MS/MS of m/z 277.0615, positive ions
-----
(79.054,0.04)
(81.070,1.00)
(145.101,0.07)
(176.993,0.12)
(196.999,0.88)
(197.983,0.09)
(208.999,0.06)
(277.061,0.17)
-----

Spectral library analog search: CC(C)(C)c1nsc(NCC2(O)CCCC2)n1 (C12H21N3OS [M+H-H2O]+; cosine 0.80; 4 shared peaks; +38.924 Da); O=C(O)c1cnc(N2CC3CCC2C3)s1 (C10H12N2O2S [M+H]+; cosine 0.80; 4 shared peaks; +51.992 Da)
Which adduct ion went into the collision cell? [M+H-H2O]+
Monoisotopic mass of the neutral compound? 294.0650
What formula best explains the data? C11H13F3N2O2S
Write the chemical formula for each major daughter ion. 208.999 C6H4F3N2OS+, 196.999 C5H4F3N2OS+, 176.993 C5H3F2N2OS+, 81.070 C6H9+, 79.054 C6H7+
Fragment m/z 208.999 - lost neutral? C5H8
Unsaturation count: 5
Canonical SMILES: FC(F)(F)c1scnc1C(=O)NCC1(O)CCCC1
Which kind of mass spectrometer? Orbitrap ID-X
Energy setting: NCE 20
